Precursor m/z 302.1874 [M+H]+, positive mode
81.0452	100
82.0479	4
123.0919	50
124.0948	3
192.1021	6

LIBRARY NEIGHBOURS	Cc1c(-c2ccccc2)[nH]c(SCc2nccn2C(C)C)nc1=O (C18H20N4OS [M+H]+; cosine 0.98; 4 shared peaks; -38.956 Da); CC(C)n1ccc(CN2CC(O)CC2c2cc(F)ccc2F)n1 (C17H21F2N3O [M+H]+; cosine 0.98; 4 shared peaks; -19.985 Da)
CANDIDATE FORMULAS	C14H24FN3O3 (-0.2 ppm), C17H23N3O2 (+3.6 ppm), C12H23F4N3O (+8.0 ppm), C14H24F5N (-9.2 ppm), C22H23N (-9.7 ppm); 17 CHNOPSFCl formulas within 10 ppm
FORMULA	C17H23N3O2
PRECURSOR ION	C17H24N3O2+
FRAGMENTS	192.1021 C11H14NO2+; 123.0919 C7H11N2+; 81.0452 C4H5N2+
SMILES	CC(C)n1ccnc1CN(C)CC1COc2ccccc2O1
NAME	[(2,3-dihydro-1,4-benzodioxin-2-yl)methyl](methyl){[1-(propan-2-yl)-1H-imidazol-2-yl]methyl}amine
INSTRUMENT	Bruker timsTOF Pro 2
COLLISION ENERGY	40 eV
CCS	167.1
